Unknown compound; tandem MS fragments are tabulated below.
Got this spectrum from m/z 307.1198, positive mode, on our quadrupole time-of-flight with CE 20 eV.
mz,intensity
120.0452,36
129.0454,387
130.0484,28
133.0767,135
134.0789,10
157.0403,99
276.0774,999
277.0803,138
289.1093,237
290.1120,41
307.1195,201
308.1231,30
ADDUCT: [M+H]+
NEUTRAL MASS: 306.1117
NEUTRAL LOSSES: H2O (water) to 289.1093, CH5N (methylamine) to 276.0774
FORMULA: C17H14N4O2
SMILES: CNC(=O)c1cccc(NC(=O)c2cnc3ccccc3n2)c1
